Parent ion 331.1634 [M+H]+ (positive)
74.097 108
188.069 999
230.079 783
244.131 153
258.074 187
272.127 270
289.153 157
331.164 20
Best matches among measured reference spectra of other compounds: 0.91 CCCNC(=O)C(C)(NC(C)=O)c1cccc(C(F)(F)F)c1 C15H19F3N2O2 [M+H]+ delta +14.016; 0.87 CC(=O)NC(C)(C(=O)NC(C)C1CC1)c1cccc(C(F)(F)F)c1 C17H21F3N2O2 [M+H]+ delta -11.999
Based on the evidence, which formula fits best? C16H21F3N2O2
Fragment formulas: 289.153 C14H20F3N2O+, 272.127 C14H17F3NO+, 258.074 C12H11F3NO2+, 230.079 C11H11F3NO+, 188.069 C9H9F3N+
Compute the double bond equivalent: 6
Deduced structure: O=C(C)NC(C)(C(=O)NCC(C)C)c1cccc(C(F)(F)F)c1
Which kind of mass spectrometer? Bruker timsTOF Pro 2
Which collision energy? 20 eV
Collision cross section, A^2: 173.7
